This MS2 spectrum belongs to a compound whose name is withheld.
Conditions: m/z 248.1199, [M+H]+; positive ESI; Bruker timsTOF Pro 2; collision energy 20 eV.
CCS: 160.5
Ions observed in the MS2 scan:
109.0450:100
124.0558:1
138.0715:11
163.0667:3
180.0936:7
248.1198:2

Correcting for [M+H]+, the parent compound comes out at 248.1199 - 1.0073 = 247.1126 Da.
12 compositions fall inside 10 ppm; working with C13H14FN3O (+2.2 ppm; RDBE 8).
Major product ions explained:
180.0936 C9H11FN3+, loss of C4H4O
138.0715 C8H9FN+, loss of C5H6N2O
109.0450 C7H6F+, loss of C6H9N3O; fluorobenzyl
Product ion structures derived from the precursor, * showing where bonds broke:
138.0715 *CNCc1ccc(F)cc1
109.0450 *Cc1ccc(F)cc1
Hence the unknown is Fc1ccc(CNCc2noc(C3CC3)n2)cc1, corresponding to C13H14FN3O.
